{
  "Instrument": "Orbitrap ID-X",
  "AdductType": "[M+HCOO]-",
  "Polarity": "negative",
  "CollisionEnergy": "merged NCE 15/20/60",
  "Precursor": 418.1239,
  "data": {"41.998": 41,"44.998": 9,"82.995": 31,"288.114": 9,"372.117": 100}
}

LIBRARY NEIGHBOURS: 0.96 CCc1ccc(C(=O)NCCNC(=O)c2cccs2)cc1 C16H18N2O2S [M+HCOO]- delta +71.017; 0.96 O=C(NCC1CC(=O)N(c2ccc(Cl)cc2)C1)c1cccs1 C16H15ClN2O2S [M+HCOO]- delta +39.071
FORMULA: C19H20FN3O2S
RDBE: 11
SMILES: C(NC(=O)N1CC2CC(NC(=O)c3cccs3)C1C2)c1cccc(F)c1
NAME: N-[(3-FLUOROPHENYL)METHYL]-6-(THIOPHENE-2-AMIDO)-2-AZABICYCLO[2.2.1]HEPTANE-2-CARBOXAMIDE
